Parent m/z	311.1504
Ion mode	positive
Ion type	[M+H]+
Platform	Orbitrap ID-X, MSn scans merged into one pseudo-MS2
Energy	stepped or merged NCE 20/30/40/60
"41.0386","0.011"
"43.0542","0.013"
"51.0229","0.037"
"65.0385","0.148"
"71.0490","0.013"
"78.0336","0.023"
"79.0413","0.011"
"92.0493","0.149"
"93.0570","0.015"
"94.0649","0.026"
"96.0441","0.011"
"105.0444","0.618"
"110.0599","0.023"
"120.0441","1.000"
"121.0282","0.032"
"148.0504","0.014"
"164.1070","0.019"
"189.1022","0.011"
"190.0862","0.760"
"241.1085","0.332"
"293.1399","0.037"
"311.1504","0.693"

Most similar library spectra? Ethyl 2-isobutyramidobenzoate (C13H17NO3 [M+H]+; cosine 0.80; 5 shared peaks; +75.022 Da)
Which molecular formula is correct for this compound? C17H18N4O2
Formula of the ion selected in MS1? C17H19N4O2+
Identify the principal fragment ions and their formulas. 190.0862 C11H12NO2+, 120.0441 C7H6NO+, 105.0444 C6H5N2+
Structure, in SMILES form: CCCC(=O)Nc1ccc(C(=O)NN=Cc2cccnc2)cc1
